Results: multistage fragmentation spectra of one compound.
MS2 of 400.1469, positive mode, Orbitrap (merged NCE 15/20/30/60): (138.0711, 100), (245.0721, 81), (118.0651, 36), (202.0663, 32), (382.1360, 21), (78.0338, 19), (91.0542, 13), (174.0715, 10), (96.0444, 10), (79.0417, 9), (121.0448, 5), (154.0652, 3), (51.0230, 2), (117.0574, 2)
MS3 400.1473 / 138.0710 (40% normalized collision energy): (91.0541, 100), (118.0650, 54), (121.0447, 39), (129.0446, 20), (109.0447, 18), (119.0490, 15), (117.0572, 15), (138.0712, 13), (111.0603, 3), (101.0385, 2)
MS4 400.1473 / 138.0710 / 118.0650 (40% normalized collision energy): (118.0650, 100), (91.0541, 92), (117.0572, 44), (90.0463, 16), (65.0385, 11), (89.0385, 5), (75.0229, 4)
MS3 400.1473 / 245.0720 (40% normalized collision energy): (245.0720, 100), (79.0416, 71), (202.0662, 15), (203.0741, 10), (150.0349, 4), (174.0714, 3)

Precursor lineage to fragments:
C21H20F2N3O3+, minus C13H11FN2O3 gives C8H9FN+, minus FH gives C8H8N+
C21H20F2N3O3+, minus C8H10FNO gives C13H10FN2O2+
{"adduct": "[M+H]+", "formula": "C21H19F2N3O3", "smiles": "O=C(NCc1ccc(Oc2cccnc2)c(F)c1)NCC(O)c1ccc(F)cc1"}
